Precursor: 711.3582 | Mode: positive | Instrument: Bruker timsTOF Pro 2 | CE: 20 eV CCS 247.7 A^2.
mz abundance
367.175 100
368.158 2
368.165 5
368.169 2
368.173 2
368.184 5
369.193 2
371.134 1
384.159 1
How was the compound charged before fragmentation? [2M+Na]+. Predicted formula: C18H24N4O3. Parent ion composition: C36H48N8NaO6+. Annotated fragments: 367.175 C18H24N4NaO3+.
